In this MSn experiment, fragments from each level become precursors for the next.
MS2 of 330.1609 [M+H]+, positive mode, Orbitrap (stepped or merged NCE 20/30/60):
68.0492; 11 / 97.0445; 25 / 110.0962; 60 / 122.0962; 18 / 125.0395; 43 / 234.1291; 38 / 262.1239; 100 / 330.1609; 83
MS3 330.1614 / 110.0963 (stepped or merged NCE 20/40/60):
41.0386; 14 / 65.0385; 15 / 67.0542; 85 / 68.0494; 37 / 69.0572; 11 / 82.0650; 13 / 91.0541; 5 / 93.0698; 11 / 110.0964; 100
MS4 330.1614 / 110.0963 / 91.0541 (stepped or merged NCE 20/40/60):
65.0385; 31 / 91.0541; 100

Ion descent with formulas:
C18H21FN3O2+, minus C11H9FN2O2 gives C7H12N+, minus H5N gives C7H7+
Neutral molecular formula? C18H20FN3O2. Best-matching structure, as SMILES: O=C(COc1ccccc1F)N1C2CCC1CC(n1cccn1)C2.
